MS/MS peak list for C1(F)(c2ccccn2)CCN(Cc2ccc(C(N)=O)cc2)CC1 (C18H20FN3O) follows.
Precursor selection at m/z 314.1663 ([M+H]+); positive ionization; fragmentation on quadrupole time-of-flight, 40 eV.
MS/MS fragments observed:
High | 106.066 / 132.082 / 134.061 [C8H8NO+]
Mid | 117.058 / 159.093
CCS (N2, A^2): 173.7
